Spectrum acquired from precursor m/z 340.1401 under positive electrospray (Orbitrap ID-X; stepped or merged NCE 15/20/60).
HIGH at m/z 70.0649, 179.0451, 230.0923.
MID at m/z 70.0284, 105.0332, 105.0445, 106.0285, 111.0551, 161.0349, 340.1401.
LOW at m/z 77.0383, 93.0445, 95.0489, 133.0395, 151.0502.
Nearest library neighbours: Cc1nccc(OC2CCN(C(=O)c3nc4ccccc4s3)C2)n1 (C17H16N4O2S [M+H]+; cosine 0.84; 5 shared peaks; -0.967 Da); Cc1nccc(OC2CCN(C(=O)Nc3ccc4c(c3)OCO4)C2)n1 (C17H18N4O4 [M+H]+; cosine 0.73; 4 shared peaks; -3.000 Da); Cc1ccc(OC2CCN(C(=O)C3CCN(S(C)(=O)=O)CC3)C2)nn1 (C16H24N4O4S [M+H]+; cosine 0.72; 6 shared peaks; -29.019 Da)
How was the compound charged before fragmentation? [M+H]+
Which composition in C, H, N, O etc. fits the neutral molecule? C17H17N5O3
Give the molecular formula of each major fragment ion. 230.0923 C12H12N3O2+; 111.0551 C5H7N2O+; 70.0649 C4H8N+
Diagnostic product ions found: 70.0649 = pyrrolinium (proline/pyrrolidine immonium)
What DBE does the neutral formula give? 12
Putative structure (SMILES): Cc1nccc(OC2CCN(C(=O)c3cc(-c4ccco4)[nH]n3)C2)n1
